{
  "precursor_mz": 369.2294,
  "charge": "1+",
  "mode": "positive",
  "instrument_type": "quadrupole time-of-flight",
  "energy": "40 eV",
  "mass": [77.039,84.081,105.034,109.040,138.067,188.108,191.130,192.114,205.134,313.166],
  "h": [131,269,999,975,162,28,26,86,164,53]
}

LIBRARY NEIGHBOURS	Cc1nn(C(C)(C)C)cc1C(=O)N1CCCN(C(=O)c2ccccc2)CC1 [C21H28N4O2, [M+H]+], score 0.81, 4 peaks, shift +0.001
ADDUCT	[M+H]+
FORMULA	C21H28N4O2
DIAGNOSTIC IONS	105.034 = benzoyl, 84.081 = tetrahydropyridinium (piperidine type), 77.039 = phenyl
SMILES	Cc1cc(C(=O)N2CCC(NC(=O)c3ccccc3)CC2)nn1C(C)(C)C
NAME	N-[1-(1-tert-butyl-5-methyl-1H-pyrazole-3-carbonyl)piperidin-4-yl]benzamide
